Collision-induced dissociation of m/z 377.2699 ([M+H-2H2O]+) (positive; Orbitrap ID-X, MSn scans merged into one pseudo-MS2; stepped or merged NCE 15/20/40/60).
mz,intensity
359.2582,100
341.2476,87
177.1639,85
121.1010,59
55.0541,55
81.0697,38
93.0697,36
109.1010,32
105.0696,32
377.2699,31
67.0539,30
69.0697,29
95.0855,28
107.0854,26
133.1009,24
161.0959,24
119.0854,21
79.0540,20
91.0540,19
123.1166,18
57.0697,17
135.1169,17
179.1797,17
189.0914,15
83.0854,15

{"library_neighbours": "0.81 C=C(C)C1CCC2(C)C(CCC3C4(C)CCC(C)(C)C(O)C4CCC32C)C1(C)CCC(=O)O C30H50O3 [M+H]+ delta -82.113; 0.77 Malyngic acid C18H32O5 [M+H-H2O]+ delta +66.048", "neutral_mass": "412.2825", "formula": "C23H40O6", "precursor_ion": "C23H37O4+", "fragments": "359.2582 C23H35O3+, 341.2476 C23H33O2+, 177.1639 C13H21+, 121.1010 C9H13+, 55.0541 C4H7+", "diagnostic_ions": "69.0697 = prenyl cation", "class": "Lipids and lipid-like molecules > Prenol lipids > Diterpenoids", "smiles": "CC(=CC(C)CC(CO)CC(C)CC(C)C(C)O)C=C(CC(C)C(=O)O)C(=O)O"}
